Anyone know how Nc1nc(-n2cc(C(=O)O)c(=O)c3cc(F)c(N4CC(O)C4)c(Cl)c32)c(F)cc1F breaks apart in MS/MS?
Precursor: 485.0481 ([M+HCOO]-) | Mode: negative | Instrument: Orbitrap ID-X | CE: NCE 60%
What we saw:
44.9977	13	CHO2-
50.0031	3
201.0460	3
213.0459	100
237.0460	3
240.0366	4
248.0251	7
262.0409	4
264.0565	4
268.0316	31
273.0570	5
274.0403	3
275.0358	4
281.0396	15
295.0426	12
301.0520	11
